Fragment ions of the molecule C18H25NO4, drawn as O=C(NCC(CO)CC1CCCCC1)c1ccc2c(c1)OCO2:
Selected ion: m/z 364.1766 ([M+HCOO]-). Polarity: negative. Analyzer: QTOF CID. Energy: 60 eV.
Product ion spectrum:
up to 5%: 121.030 [C7H5O2-], 137.097 [C9H13O-]
5 to 30%: 91.018 [C6H3O-], 93.033 [C6H5O-], 164.035 [C8H6NO3-]
over 30%: 139.113 [C9H15O-]
Ion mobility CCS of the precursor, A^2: 194.8
